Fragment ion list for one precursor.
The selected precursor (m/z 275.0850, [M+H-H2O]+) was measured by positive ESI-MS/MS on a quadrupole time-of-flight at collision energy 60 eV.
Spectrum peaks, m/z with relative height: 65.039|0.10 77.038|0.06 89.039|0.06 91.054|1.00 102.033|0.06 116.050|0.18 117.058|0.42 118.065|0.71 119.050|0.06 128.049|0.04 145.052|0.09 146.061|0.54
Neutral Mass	292.0882
Precursor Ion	C14H15N2O2S+
Fragments	146.061 C9H8NO+, 118.065 C8H8N+, 117.058 C8H7N+, 116.050 C8H6N+, 91.054 C7H7+
Diagnostic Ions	77.038 = phenyl
Formula	C14H16N2O3S
Rdbe	8
Groups	amide, benzene ring
Name	2-[(5-methyl-1,2-oxazol-3-yl)methanesulfinyl]-N-(4-methylphenyl)acetamide
Smiles	S(=O)(CC(=O)Nc1ccc(C)cc1)Cc1cc(C)on1
